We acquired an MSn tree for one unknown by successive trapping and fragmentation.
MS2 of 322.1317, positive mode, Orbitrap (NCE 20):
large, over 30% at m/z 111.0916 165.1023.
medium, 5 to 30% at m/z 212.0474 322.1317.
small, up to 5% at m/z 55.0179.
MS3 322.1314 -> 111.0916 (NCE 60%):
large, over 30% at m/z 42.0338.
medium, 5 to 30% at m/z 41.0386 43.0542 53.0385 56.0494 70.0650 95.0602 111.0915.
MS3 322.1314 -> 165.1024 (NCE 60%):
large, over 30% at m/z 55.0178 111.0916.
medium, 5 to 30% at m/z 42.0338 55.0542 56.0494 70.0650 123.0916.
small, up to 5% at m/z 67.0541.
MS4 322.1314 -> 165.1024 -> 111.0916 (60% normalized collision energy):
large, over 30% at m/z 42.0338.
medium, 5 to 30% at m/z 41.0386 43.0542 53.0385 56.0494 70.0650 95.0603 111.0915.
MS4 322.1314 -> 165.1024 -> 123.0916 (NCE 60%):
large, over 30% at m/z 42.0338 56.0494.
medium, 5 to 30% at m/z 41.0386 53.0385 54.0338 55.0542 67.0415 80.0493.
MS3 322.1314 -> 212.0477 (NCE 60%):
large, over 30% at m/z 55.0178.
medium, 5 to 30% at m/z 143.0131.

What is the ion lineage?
C16H21ClN3O2+ -(C10H10ClNO2)-> C6H11N2+
C16H21ClN3O2+ -(C7H8ClNO)-> C9H13N2O+ -(C3H2O)-> C6H11N2+
C16H21ClN3O2+ -(C7H8ClNO)-> C9H13N2O+ -(C2H2O)-> C7H11N2+
C16H21ClN3O2+ -(C6H10N2)-> C10H11ClNO2+
Precursor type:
[M+H]+
What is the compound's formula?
C16H20ClN3O2
What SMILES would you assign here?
COc1ccc(Cl)cc1NC(=O)CCn1nc(C)c(C)c1C
What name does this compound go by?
N-(5-chloro-2-methoxyphenyl)-3-(3,4,5-trimethyl-1H-pyrazol-1-yl)propanamide
